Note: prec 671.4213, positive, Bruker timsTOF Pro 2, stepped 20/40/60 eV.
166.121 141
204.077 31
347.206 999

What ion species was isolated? [2M+Na]+
Write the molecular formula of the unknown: C16H28N4O3
Tentative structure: CC(C)c1noc(CCNC(=O)N(C)CC2CCCCC2O)n1
